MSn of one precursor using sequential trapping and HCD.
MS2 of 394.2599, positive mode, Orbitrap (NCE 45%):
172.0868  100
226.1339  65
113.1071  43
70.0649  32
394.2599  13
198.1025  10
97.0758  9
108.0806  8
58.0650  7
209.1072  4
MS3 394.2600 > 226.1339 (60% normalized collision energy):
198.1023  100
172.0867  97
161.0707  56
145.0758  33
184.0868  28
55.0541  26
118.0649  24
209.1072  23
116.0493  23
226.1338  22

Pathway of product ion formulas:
C23H32N5O+ -(C9H16N2O)-> C14H16N3+
Q: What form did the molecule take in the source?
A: [M+H]+
Q: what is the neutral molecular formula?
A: C23H31N5O
Q: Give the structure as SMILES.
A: CN1CCN(CC#CCOC2CCN(c3nc4c(cc3C#N)CCC4)CC2)CC1
